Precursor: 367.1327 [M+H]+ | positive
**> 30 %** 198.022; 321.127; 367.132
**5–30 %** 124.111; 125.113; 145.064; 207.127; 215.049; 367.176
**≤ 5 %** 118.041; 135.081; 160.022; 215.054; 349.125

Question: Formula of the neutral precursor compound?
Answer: C17H22N2O5S
Question: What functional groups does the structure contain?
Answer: carboxylic acid; amide; sulfonamide; benzene ring; pyrrolidine
Question: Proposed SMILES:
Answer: NS(=O)(=O)Cc1cccc(C(=O)N2C(C(=O)O)CC3CCCCC32)c1
Question: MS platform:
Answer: Bruker timsTOF Pro 2
Question: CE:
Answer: 20 eV
Question: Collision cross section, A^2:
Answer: 201.5
